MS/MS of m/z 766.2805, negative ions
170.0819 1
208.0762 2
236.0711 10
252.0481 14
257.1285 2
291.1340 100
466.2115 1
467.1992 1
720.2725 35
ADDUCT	[M+HCOO]-
FORMULA	C41H43N3O7S
CLASS	Azoles / Oxazoles
NAME	Tubacin
SMILES	N(C(=O)CCCCCCC(=O)NO)c1ccc(C2OC(CSc3nc(-c4ccccc4)c(-c4ccccc4)o3)CC(c3ccc(CO)cc3)O2)cc1
INSTRUMENT	Orbitrap ID-X
COLLISION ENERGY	NCE 20
